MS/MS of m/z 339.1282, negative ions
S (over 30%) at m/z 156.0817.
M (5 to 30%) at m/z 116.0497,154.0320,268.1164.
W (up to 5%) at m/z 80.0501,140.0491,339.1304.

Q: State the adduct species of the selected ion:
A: [M-H]-
Q: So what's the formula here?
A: C18H20N4OS
Q: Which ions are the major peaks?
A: 154.0320 C7H8NOS-
Q: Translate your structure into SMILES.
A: CC(C(=O)NC(C)(C)c1cn(-c2ccccc2)nn1)c1cccs1
Q: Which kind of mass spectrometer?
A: Bruker timsTOF Pro 2
Q: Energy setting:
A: stepped 20/40/60 eV
Q: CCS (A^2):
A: 184.0
